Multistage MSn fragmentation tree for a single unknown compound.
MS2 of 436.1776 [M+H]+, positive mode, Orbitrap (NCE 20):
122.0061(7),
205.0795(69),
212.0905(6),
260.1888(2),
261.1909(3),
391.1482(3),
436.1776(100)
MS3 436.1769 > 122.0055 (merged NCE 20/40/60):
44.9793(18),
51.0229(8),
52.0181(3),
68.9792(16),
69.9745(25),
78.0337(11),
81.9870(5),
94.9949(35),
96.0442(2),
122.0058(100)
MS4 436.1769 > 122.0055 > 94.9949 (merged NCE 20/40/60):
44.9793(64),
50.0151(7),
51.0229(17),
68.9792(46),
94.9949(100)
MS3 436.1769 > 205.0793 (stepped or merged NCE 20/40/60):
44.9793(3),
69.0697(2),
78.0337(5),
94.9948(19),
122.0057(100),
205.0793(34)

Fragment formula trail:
C21H25F3N5S+ -(C15H21F3N4)-> C6H4NS+ -(CHN)-> C5H3S+
C21H25F3N5S+ -(C10H12F3N3)-> C11H13N2S+
- Give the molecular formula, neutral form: C21H24F3N5S
- Resolved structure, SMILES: N#Cc1ccc(CN2CCC(N3CCN(c4cccc(C(F)(F)F)n4)CC3)CC2)s1
